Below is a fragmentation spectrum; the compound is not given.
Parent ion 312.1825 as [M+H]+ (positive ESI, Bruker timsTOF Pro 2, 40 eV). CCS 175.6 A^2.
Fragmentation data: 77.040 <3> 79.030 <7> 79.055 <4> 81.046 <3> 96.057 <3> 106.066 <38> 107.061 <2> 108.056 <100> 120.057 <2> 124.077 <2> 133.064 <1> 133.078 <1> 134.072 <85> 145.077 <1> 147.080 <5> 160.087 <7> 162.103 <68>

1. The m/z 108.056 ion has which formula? C5H6N3+
2. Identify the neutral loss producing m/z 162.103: C8H10N2O
3. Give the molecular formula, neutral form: C17H21N5O
4. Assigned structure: n1cc(C)cc(C)c1C(=O)NC1CCN(c2ncccn2)CC1
